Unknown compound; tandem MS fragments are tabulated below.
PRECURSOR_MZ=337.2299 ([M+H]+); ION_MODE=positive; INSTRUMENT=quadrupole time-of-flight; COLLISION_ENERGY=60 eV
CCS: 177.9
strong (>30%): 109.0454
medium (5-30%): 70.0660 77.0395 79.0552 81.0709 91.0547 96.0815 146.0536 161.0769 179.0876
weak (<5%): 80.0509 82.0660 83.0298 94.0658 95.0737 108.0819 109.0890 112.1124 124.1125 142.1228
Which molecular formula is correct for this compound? C19H29FN2O2. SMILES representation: CC(CC(=O)NC1(CCO)CCN(C)CC1)Cc1cccc(F)c1.
